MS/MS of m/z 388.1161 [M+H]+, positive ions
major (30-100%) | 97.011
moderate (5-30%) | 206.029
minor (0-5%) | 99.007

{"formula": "C19H21N3O2S2", "smiles": "O=C1CCSc2ccc(C(=O)N3CCN(Cc4cccs4)CC3)cc2N1", "instrument": "Bruker timsTOF Pro 2", "collision_energy": "40 eV", "ccs": "203.4"}
